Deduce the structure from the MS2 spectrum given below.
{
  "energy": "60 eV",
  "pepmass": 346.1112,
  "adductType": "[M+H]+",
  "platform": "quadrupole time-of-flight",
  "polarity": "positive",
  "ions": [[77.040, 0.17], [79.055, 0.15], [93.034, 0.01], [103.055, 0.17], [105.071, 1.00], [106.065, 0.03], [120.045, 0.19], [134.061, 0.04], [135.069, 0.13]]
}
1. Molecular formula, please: C18H19NO4S
2. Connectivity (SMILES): CC(C(=O)N1CCOc2ccc(S(C)(=O)=O)cc21)c1ccccc1
3. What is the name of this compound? (2S)-1-(6-methanesulfonyl-3,4-dihydro-2H-1,4-benzoxazin-4-yl)-2-phenylpropan-1-one
